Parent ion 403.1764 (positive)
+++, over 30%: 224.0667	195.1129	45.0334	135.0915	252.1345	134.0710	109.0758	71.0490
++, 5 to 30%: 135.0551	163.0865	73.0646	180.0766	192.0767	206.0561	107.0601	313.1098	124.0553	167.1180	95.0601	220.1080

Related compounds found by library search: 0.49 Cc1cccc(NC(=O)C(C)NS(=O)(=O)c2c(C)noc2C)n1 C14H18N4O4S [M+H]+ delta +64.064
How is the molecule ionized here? [M+H]+
Suggest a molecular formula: C20H23FN4O4
Assign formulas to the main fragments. 252.1345 C12H18N3O3+, 134.0710 C7H8N3+, 73.0646 C4H9O+, 71.0490 C4H7O+, 45.0334 C2H5O+
Top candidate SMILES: COCCCn1c(C(=O)Nc2ccc(C)c(F)c2)cc2c(=O)n(C)c(=O)n(C)c21
MS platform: Orbitrap ID-X
Collision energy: 60% (normalized)
